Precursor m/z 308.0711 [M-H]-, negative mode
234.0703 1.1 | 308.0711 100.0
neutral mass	309.0783
candidate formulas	C13H15N3O4S (+0.2 ppm), C11H17F2N3OS2 (+0.9 ppm), C9H18ClF2NO6 (-2.2 ppm), C8H16ClN7O2S (+2.9 ppm), C7H18Cl2FN5O3 (+4.2 ppm); 28 CHNOPSFCl formulas within 5 ppm
formula	C13H15N3O4S
rdbe	8
smiles	O=c1cnc2cc(S(=O)(=O)N3CCCC(O)C3)ccc2[nH]1
instrument	Orbitrap ID-X
collision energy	NCE 20%
